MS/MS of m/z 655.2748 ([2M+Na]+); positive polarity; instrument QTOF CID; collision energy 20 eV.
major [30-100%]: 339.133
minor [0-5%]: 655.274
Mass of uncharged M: 316.1423
Top-ranked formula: C17H20N2O4
